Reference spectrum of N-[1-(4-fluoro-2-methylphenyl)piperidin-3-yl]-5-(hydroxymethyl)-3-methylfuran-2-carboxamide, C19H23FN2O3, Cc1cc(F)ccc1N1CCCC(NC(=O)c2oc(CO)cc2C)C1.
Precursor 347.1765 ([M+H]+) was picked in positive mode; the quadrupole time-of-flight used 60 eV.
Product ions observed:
83.050 11 C5H7O+
109.045 49 C7H6F+
124.056 11 C7H7FN+
135.048 25 C8H6FN+
136.056 100 C8H7FN+
138.072 15 C8H9FN+
139.039 28 C7H7O3+
148.056 28 C9H7FN+
149.064 32 C9H8FN+
150.071 16 C9H9FN+
162.072 16 C10H9FN+
164.087 29 C10H11FN+
176.087 17 C11H11FN+
177.095 11 C11H12FN+
190.103 9 C12H13FN+
192.119 30 C12H15FN+
Collision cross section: 186.0
